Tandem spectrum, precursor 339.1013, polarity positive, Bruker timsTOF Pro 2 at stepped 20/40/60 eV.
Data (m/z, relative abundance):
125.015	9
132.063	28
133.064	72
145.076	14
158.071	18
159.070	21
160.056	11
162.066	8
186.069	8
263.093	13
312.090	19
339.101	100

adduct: [M+H]+
formula: C18H15ClN4O
smiles: C#CCN(Cc1ccccc1Cl)C(=O)c1cnc2c(c1)ncn2C
